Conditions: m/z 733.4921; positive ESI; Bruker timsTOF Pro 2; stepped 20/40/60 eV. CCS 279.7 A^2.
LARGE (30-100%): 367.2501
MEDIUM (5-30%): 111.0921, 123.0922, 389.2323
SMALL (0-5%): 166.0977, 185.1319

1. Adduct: [2M+H]+
2. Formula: C22H30N4O
3. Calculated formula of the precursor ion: C44H61N8O2+
4. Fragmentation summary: 367.2501 C22H31N4O+, 123.0922 C7H11N2+, 111.0921 C6H11N2+
5. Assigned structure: c1cc2c3c(c1)C(C)(C)CCC3CC2NC(=O)NCc1c(C)nn(C)c1C
